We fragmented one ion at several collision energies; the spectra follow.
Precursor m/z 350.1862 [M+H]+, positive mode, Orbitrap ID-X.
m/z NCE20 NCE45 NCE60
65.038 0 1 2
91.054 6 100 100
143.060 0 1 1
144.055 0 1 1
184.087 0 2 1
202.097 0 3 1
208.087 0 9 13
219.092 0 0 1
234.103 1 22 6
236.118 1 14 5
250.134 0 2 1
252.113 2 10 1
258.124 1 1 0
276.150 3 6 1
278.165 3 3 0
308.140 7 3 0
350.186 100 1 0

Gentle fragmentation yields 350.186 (C21H24N3O2+) as the main ion, while stronger fragmentation makes 91.054 (C7H7+) the main ion.
Give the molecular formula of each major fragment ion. 252.113 C15H14N3O+; 236.118 C15H14N3+; 234.103 C15H12N3+; 208.087 C13H10N3+; 91.054 C7H7+. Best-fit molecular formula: C21H23N3O2. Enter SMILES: CCOC(=O)c1nc(N(Cc2ccccc2)C(C)C)c2ccccc2n1. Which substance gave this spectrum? ethyl 4-[benzyl(propan-2-yl)amino]quinazoline-2-carboxylate.
